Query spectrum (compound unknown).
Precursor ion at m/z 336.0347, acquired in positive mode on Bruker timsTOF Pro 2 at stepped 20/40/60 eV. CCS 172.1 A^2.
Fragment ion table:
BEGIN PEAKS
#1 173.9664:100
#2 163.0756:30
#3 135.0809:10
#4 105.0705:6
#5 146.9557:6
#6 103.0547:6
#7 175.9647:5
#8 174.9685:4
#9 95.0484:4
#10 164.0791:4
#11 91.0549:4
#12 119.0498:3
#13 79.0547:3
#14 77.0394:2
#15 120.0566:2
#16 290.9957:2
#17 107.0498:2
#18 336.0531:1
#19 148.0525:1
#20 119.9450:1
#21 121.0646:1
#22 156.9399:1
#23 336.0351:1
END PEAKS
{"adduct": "[M+H]+", "neutral_mass": "335.0269", "precursor_ion": "C14H15BrN3O2+", "fragments": "173.9664 C4H5BrN3+; 163.0756 C10H11O2+; 135.0809 C9H11O+; 119.0498 C8H7O+; 105.0705 C8H9+; 103.0547 C8H7+; 95.0484 C6H7O+; 91.0549 C7H7+", "diagnostic_ions": "91.0549 = benzyl/tropylium; 77.0394 = phenyl", "formula": "C14H14BrN3O2", "rdbe": "9", "groups": "methoxy; aniline nitrogen; benzene ring; pyrimidine; aryl bromide", "smiles": "c1(NC2CCOc3cc(OC)ccc32)ncncc1Br"}
